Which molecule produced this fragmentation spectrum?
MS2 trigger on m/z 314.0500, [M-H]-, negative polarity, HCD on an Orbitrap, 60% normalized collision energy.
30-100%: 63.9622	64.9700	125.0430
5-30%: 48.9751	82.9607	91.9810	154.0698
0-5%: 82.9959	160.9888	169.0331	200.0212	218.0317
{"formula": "C11H16F3NO2S2", "smiles": "FC(F)(F)CCS(=O)(=O)NCC(C)(C)c1ccsc1"}
